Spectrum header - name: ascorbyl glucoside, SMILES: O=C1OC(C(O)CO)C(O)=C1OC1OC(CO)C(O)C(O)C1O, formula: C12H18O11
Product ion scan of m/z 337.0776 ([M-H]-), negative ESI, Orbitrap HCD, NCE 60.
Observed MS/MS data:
```text
174.0163	23 C6H6O6-
113.9954	100 C4H2O4-
113.0240	15 C5H5O3-
99.0083	26 C4H3O3-
87.0083	16 C3H3O3-
85.0291	47 C4H5O2-
71.0134	51 C3H3O2-
68.9978	44 C3HO2-
59.0134	32 C2H3O2-
57.0341	18 C3H5O-
55.0184	20 C3H3O-
```
